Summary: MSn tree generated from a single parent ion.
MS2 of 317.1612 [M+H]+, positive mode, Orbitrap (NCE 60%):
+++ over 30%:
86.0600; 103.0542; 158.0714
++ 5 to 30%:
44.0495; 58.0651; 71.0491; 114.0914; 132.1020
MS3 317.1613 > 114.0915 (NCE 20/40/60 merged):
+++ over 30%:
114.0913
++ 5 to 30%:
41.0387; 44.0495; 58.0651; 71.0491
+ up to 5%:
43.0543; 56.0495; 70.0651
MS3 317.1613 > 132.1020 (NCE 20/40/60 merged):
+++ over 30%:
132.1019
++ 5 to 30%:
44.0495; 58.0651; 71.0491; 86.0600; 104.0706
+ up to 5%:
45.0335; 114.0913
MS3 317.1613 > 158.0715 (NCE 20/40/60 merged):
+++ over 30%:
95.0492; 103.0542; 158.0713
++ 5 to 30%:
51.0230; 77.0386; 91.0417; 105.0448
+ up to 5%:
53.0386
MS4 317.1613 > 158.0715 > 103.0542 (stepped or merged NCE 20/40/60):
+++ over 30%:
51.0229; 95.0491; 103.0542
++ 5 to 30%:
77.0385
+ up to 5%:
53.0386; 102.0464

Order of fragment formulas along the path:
C16H21N4O3+ -(C10H9N3O2)-> C6H12NO+
C16H21N4O3+ -(C10H7N3O)-> C6H14NO2+
C16H21N4O3+ -(C7H13NO3)-> C9H8N3+ -(CHN3)-> C8H7+
formula: C16H20N4O3
smiles: O=C(Cc1cnn(-c2ccccc2)n1)N1CCOCC1CCO
